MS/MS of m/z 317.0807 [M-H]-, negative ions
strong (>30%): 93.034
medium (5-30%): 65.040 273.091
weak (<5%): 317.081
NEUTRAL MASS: 318.0892
CANDIDATE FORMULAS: C12H18N2O6S (-1.8 ppm), C8H15ClN10S (-3.3 ppm), C20H14O4 (-3.9 ppm), C11H21F2O4PS (+4.3 ppm); 38 CHNOPSFCl formulas within 5 ppm
FORMULA: C20H14O4
FRAGMENTS: 273.091 C19H13O2-; 93.034 C6H5O-; 65.040 C5H5-
CLASS: Organoheterocyclic compounds > Benzofurans > Benzofuranones
SMILES: O=C1OC(c2ccc(O)cc2)(c2ccc(O)cc2)c2ccccc21
NAME: phenolphthalein
INSTRUMENT: Orbitrap ID-X, MSn scans merged into one pseudo-MS2
COLLISION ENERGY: merged NCE 15/20/40/60
